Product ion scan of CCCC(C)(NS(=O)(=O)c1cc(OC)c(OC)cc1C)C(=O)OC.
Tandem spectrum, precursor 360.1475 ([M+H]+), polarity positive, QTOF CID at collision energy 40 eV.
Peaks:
+++ (> 30 %): m/z 136.0527, 151.0758
++ (5–30 %): m/z 108.0580, 167.0675, 167.0720
+ (≤ 5 %): m/z 77.0366, 91.0556, 121.0270, 121.0303, 152.0746
CCS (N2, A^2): 181.3
